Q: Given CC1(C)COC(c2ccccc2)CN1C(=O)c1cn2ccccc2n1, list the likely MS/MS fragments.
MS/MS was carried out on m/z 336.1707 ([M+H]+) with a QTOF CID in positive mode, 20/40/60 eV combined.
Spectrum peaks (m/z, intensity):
**+++ (>30%)** 145.0407 [C8H5N2O+], 264.1147 [C16H14N3O+]
**++ (5-30%)** 90.0349, 117.0455 [C7H5N2+], 336.1716 [C20H22N3O2+]
**+ (<5%)** 163.0508, 246.1034 [C16H12N3+]
